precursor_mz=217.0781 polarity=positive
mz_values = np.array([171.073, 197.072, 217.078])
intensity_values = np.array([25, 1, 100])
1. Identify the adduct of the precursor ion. [M+H]+
2. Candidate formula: C9H10F2N2O2
3. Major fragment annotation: 171.073 C8H9F2N2+
4. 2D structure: O=C(O)Cn1nc(C(F)F)c2c1CCC2
5. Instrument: Orbitrap ID-X
6. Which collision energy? NCE 15
